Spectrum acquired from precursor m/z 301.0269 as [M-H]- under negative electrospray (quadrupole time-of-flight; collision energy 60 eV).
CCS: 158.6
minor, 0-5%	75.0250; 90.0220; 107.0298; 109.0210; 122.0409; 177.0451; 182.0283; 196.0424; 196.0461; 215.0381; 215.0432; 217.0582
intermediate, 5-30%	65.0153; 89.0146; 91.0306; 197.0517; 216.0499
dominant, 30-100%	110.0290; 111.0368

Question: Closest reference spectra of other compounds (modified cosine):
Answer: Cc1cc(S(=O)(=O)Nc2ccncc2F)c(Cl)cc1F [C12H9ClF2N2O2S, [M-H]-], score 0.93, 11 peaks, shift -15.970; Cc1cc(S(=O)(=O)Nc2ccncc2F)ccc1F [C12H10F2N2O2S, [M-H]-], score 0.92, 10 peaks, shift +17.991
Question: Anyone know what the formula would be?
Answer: C12H9F3N2O2S
Question: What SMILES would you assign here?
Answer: Cc1cc(S(=O)(=O)Nc2ccncc2F)c(F)cc1F
